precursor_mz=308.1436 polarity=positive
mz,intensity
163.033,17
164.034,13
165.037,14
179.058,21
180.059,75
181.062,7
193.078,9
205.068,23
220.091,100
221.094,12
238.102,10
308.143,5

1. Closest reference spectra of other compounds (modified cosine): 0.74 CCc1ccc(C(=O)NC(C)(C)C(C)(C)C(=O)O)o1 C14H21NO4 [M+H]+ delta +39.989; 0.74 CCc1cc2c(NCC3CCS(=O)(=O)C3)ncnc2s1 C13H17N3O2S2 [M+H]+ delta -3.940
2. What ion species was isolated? [M+H]+
3. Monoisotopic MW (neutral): 307.1354
4. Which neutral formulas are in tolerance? C15H21N3O2S (+2.9 ppm), C10H22ClN7S (+5.6 ppm), C8H21F3N5O2P (-7.1 ppm), C12H17N7O3 (-9.7 ppm); 31 CHNOPSFCl formulas within 10 ppm
5. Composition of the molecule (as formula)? C15H21N3O2S
6. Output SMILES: CCc1cc2c(NC(C)COC3CCOC3)ncnc2s1
7. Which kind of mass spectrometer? Bruker timsTOF Pro 2
8. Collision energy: 40 eV
9. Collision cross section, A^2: 171.6
